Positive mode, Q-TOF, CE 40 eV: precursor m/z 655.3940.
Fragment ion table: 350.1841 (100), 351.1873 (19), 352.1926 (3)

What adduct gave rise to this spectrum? [2M+H]+. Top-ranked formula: C19H25N3O2.
